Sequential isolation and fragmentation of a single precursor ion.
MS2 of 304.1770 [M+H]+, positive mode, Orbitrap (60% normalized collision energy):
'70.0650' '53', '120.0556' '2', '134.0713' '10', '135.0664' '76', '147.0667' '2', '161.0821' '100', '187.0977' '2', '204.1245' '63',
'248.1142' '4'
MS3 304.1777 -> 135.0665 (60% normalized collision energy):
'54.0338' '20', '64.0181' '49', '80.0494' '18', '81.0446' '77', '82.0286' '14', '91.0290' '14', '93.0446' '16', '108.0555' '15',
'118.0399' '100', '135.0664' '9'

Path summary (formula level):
C15H22N5O2+ -(C9H15NO2)-> C6H7N4+
Formula: C15H21N5O2
Smiles: CC(C)(C)OC(=O)N1CCN(c2ncnc3cc[nH]c23)CC1
